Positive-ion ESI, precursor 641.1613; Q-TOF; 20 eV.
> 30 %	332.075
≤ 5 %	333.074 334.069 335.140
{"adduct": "[2M+Na]+", "formula": "C15H19NO2S2", "precursor_ion": "C30H38N2NaO4S4+"}
